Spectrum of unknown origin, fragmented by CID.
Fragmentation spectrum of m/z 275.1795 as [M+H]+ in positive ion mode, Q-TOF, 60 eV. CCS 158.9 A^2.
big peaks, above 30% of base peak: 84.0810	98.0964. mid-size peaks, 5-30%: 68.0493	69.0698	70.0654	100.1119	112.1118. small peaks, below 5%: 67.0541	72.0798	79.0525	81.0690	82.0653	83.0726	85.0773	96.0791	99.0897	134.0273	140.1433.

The [M+H]+ assignment implies a neutral mass of 275.1795 - 1.0073 = 274.1722 Da.
Formula: C13H26N2O2S, +2.6 ppm, RDBE 2 (one of 9 candidates at 10 ppm).
Explained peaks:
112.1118 C7H14N+, loss of C6H13NO2S
100.1119 C6H14N+, loss of C7H13NO2S
98.0964 C6H12N+, loss of C7H15NO2S
84.0810 C5H10N+, loss of C8H17NO2S; tetrahydropyridinium (piperidine type)
70.0654 C4H8N+, loss of C9H19NO2S
69.0698 C5H9+, loss of C8H18N2O2S
68.0493 C4H6N+, loss of C9H21NO2S
Product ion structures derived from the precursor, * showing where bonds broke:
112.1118 *N(CCC)CC1CC1
100.1119 *N1CCCC(C)C1
98.0964 *N1CCCC(C)C1
68.0493 *N(*)CC1CC1
We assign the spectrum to N-(cyclopropylmethyl)-3-methyl-N-propylpiperidine-1-sulfonamide, formula C13H26N2O2S, SMILES CCCN(CC1CC1)S(=O)(=O)N1CCCC(C)C1.
